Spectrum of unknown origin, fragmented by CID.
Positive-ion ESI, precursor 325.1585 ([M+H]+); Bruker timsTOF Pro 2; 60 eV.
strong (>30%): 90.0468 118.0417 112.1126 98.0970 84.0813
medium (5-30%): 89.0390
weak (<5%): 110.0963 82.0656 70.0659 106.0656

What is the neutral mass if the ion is [M+H]+? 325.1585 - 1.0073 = 324.1512 Da.
formula_candidates=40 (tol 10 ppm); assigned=C16H24N2O3S; error=+1.4 ppm; rdbe=6
Identify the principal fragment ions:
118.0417 C8H6O+, loss of C8H19N2O2S
112.1126 C7H14N+, loss of C9H11NO3S
110.0963 C7H12N+, loss of C9H13NO3S
98.0970 C6H12N+, loss of C10H13NO3S
90.0468 C7H6+, loss of C9H19N2O3S
89.0390 C7H5+, loss of C9H20N2O3S
84.0813 C5H10N+, loss of C11H15NO3S
Structural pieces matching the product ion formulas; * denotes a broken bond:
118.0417 *Cc1ccc(C(*)=O)cc1
112.1126 *CC1CCCN1CC
110.0963 *CC1CCCN1CC
98.0970 *C1CCCN1CC
Spectrum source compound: CCN1CCCC1CNC(=O)c1ccc(CS(C)(=O)=O)cc1, C16H24N2O3S.
